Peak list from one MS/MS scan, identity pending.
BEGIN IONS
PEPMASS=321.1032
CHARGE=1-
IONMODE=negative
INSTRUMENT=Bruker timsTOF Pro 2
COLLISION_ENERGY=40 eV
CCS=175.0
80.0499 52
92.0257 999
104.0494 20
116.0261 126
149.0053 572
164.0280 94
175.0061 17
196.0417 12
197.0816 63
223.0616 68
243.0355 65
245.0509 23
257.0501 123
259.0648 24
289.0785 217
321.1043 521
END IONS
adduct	[M-H]-
formula	C14H18N4O3S
rdbe	8
smiles	COCC1CC(OC)CN1C(=O)c1csc(-c2ncc[nH]2)n1
